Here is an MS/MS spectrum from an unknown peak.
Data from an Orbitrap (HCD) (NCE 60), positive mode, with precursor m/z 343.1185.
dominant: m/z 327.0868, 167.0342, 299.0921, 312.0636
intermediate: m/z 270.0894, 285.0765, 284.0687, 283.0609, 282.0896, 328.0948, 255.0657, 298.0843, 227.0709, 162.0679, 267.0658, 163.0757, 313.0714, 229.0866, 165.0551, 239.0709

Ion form [M+H]+; neutral M computed as 343.1185 - 1.0073 = 342.1112.
Of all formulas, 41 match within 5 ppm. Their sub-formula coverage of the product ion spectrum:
C19H18O6 +2.6 ppm, 100%
C17H20F2O3S +3.2 ppm, 96%
C9H16F2N6O6 +3.8 ppm, 82%
C7H18F4N6O3S +4.4 ppm, 93%
Formula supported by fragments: C19H18O6, +2.6 ppm, RDBE 11.
Product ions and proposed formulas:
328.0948 C18H16O6+, loss of a methyl radical (CH3)
327.0868 C18H15O6+, loss of CH4
312.0636 C17H12O6+, loss of C2H7
299.0921 C17H15O5+, loss of C2H4O
285.0765 C16H13O5+, loss of C3H6O
284.0687 C16H12O5+, loss of C3H7O
283.0609 C16H11O5+, loss of C3H8O
282.0896 C17H14O4+, loss of C2H5O2
270.0894 C16H14O4+, loss of C3H5O2
The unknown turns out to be 5,7,3',4'-Tetramethoxyflavone; its formula is C19H18O6 and its SMILES is COc1cc(OC)c2c(=O)cc(-c3ccc(OC)c(OC)c3)oc2c1.
Which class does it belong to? Phenylpropanoids and polyketides > Flavonoids > O-methylated flavonoids
